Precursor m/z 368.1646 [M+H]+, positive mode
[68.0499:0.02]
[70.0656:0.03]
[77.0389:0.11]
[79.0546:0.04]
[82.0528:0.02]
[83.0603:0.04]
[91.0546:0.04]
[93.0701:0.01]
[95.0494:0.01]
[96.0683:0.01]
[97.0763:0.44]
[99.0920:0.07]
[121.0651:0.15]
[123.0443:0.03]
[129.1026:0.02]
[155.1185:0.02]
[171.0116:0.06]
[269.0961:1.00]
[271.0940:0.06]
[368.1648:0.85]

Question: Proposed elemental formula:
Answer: C17H25N3O4S
Question: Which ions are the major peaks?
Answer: 269.0961 C12H17N2O3S+, 171.0116 C7H7O3S+, 99.0920 C5H11N2+, 97.0763 C5H9N2+, 91.0546 C7H7+, 83.0603 C4H7N2+, 79.0546 C6H7+, 77.0389 C6H5+
Question: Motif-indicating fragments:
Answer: 77.0389 = phenyl, 70.0656 = pyrrolinium (proline/pyrrolidine immonium)
Question: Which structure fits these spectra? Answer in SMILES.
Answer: COc1ccccc1S(=O)(=O)N1CCN(CC(=O)N2CCCC2)CC1
Question: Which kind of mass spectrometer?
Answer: Bruker timsTOF Pro 2
Question: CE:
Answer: stepped 20/40/60 eV
Question: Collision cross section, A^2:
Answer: 190.8
